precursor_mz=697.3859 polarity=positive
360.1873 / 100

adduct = [2M+Na]+
neutral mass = 337.1977
formula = C15H26F3N3O2
precursor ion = C30H52F6N6NaO4+
instrument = Bruker timsTOF Pro 2
collision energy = 20/40/60 eV combined
ccs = 249.9
